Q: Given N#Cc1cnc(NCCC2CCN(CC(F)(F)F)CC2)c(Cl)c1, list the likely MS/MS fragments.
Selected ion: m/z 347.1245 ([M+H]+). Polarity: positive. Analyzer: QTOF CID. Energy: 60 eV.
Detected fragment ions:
strong (>30%): 92.0317 [C3H4F2N+] 110.0215 [C3H3F3N+] 112.0373 [C3H5F3N+] 136.9906 [C6H2ClN2+] 138.0527 [C5H7F3N+] 166.0172 [C7H5ClN3+]
medium (5-30%): 82.0658 [C5H8N+] 83.0112 [C2H2F3+] 103.0293 [C6H3N2+] 109.9797 [C5HClN+] 126.0532 [C4H7F3N+] 130.0403 [C7H4N3+] 139.0060 [C6H4ClN2+] 154.0170 [C6H5ClN3+] 166.0845 [C7H11F3N+] 194.1157 [C9H15F3N+]
CCS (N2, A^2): 182.5
